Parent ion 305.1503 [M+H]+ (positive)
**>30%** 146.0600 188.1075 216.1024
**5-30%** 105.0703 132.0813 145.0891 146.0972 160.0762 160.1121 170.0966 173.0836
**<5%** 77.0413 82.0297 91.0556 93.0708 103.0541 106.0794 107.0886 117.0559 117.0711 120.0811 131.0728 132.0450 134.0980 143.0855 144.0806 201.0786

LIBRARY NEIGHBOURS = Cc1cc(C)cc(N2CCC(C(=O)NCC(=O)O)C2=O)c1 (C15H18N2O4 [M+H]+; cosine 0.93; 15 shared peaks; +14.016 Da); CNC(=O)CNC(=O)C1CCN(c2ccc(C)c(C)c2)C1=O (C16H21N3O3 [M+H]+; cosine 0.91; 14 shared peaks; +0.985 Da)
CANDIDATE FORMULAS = C16H20N2O4 (+2.4 ppm), C12H24F3O3P (+5.0 ppm), C15H23F2O2P (+8.7 ppm); 29 CHNOPSFCl formulas within 10 ppm
FORMULA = C16H20N2O4
SMILES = Cc1ccc(N2CCC(C(=O)N(C)CC(=O)O)C2=O)cc1C
INSTRUMENT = Bruker timsTOF Pro 2
COLLISION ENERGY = 40 eV
CCS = 172.8
